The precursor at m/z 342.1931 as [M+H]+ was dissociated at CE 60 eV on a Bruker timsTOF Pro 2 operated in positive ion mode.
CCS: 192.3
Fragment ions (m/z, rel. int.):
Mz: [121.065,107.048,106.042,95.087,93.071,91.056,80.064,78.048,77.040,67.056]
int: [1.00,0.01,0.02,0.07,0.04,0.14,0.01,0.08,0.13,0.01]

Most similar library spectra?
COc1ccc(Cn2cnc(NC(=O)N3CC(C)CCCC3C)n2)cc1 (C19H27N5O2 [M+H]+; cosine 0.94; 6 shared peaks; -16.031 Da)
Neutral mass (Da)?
341.1852
What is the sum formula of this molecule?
C18H23N5O2
Note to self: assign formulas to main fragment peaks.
121.065 C8H9O+; 95.087 C7H11+; 91.056 C7H7+; 78.048 C6H6+; 77.040 C6H5+
Are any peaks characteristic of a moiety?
121.065 = methoxybenzyl, 91.056 = benzyl/tropylium, 77.040 = phenyl
Common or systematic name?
3-(dicyclopropylmethyl)-1-{1-[(4-methoxyphenyl)methyl]-1H-1,2,4-triazol-3-yl}urea
Translate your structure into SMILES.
COc1ccc(Cn2cnc(NC(=O)NC(C3CC3)C3CC3)n2)cc1
